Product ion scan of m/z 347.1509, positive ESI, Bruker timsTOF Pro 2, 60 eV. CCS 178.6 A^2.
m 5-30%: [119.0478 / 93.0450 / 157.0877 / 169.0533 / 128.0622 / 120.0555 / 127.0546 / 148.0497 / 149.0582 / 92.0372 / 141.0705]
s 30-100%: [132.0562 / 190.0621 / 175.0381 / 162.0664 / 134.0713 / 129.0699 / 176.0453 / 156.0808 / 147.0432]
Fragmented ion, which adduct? [M+H]+
What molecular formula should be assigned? C20H18N4O2
Can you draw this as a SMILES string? COc1c(C(=O)N(C)c2cccc3ccccc23)cnc2c1cnn2C
So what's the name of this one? 4-methoxy-N,1-dimethyl-N-(naphthalen-1-yl)-1H-pyrazolo[3,4-b]pyridine-5-carboxamide
